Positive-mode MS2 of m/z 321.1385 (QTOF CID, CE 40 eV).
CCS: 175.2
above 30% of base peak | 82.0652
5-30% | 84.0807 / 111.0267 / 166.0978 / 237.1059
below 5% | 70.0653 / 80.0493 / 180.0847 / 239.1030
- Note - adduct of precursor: [M+H]+
- Neutral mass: 320.1307
- what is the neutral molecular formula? C15H20N4O2S
- Which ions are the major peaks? 237.1059 C12H17N2OS+, 84.0807 C5H10N+, 82.0652 C5H8N+
- Which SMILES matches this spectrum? Cc1nc(C2CCCN2CC(=O)NCCc2ccsc2)no1
